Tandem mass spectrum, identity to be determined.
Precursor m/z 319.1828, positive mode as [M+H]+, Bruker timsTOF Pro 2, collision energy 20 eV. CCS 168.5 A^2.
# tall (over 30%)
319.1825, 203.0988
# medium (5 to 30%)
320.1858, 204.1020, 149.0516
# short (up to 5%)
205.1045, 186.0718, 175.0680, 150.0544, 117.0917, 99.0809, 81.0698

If [M+H]+ is correct, the neutral compound is 319.1828 - 1.0073 = 318.1755 Da.
Candidate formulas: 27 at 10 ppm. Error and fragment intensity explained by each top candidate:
C18H23FN2O2 +3.7 ppm, 92%
C8H21F3N8O2 +4.9 ppm, 82%
C11H20F2N8O +8.5 ppm, 84%
Final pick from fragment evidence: C18H23FN2O2, at +3.7 ppm, RDBE 8.
Which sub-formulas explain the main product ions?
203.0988 C12H12FN2+, loss of C6H12O2
149.0516 C8H6FN2+, loss of C10H18O2
Verdict: N#Cc1c(F)cccc1N1CCC(OCC2CCCCO2)CC1 (formula C18H23FN2O2).
Isomers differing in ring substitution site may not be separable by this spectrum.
